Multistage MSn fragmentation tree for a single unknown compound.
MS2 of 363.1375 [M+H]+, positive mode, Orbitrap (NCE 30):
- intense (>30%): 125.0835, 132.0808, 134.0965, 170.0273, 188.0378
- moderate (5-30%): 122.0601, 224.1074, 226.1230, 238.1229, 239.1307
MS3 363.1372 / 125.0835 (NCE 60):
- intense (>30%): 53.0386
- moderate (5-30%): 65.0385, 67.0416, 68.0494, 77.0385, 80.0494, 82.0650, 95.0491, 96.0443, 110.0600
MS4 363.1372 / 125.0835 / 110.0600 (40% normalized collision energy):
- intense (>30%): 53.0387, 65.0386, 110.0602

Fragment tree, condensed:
C18H23N2O4S+, minus C11H12NO3S gives C7H11NO+, minus CH3 gives C6H8NO+
- Suggest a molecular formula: C18H22N2O4S
- Structure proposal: CC(=O)N1CC2(C1)C(C(=O)N1CCc3ccccc3C1)CCS2(=O)=O
